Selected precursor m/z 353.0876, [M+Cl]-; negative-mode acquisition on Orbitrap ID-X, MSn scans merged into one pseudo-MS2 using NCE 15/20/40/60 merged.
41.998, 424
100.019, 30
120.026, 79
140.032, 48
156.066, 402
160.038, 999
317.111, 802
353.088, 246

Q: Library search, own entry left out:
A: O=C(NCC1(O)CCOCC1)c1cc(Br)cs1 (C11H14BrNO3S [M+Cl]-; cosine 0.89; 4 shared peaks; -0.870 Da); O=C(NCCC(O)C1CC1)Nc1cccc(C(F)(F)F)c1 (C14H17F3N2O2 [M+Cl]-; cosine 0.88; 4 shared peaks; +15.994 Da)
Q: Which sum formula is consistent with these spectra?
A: C14H17F3N2O3
Q: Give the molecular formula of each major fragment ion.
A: 317.111 C14H16F3N2O3-; 160.038 C7H5F3N-; 156.066 C7H10NO3-; 120.026 C7H3FN-; 41.998 CNO-
Q: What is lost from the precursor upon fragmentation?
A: ClH (hydrogen chloride) to 317.111
Q: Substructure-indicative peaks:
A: 41.998 = cyanate
Q: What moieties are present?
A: alcohol, urea, benzene ring, trifluoromethyl
Q: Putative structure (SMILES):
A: O=C(NCC1(O)CCOCC1)Nc1ccccc1C(F)(F)F
